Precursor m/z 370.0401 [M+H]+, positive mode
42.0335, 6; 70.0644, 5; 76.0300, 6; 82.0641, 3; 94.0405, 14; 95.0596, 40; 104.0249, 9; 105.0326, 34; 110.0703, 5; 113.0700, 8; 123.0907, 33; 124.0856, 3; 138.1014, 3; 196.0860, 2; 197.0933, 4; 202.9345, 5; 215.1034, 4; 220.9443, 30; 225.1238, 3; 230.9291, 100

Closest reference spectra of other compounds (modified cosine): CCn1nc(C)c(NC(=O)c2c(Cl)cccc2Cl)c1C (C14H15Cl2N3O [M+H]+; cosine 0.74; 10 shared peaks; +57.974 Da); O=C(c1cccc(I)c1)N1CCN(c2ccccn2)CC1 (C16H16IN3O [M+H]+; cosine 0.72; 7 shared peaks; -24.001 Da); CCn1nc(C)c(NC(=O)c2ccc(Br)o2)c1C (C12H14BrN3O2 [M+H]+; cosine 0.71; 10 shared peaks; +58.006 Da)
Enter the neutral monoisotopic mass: 369.0338
Write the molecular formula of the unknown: C14H16IN3O
Functional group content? amide, benzene ring, pyrazole
Q: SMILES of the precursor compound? CCn1nc(C)c(NC(=O)c2cccc(I)c2)c1C
Instrument: Orbitrap ID-X
CE: NCE 60%
